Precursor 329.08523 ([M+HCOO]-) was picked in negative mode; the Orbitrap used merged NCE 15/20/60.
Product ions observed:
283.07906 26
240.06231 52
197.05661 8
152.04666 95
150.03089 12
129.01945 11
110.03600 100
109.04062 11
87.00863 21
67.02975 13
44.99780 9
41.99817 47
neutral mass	284.0869
precursor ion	C10H13N6O7-
fragments	283.07906 C9H11N6O5-; 240.06231 C9H10N3O5-; 152.04666 C6H6N3O2-; 110.03600 C4H4N3O-; 41.99817 CNO-
neutral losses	CH2O2 (formic acid from the adduct) to 283.07906
diagnostic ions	41.99817 = cyanate
formula	C9H12N6O5
rdbe	7
smiles	[N-]=[N+]=NC1(CO)OC(n2ccc(N)nc2=O)C(O)C1O
name	4'-Azidocytidine
